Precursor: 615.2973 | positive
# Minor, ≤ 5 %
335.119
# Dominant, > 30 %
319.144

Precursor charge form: [2M+Na]+
Which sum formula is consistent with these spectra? C15H21FN2O3
Which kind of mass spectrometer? Bruker timsTOF Pro 2
Which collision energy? 20 eV
CCS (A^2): 231.9
